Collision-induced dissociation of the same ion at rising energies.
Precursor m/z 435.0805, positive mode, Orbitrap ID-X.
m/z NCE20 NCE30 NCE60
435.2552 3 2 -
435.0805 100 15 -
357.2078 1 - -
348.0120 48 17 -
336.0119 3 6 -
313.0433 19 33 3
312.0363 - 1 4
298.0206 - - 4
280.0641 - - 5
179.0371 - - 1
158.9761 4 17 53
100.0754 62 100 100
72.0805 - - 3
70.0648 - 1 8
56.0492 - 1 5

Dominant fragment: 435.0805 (C20H21Cl2N4OS+) at low energy, 100.0754 (C5H10NO+) at high energy.
1. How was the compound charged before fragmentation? [M+H]+
2. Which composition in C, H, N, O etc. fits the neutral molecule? C20H20Cl2N4OS
3. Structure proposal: Clc1cccc(Cl)c1CSc1nnc(CN2CCOCC2)n1-c1ccccc1
